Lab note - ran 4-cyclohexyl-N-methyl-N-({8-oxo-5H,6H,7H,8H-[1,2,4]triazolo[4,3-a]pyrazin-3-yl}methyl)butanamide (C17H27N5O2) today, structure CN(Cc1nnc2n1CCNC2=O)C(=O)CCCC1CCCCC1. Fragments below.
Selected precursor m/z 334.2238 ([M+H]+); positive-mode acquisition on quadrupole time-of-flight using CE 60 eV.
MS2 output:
No.              Product m/z      rel. int. (%)    Annotation
1                77.0392          28               C6H5+
2                79.0549          35               C6H7+
3                81.0708          26               C6H9+
4                91.0550          34               C7H7+
5                93.0706          67               C7H9+
6                96.0202          6                C3H2N3O+
7                97.0403          6
8                107.0863         41               C8H11+
9                114.0674         16
10               135.1177         27               C10H15+
11               139.0620         100              C5H7N4O+
Ion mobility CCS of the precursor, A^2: 183.8
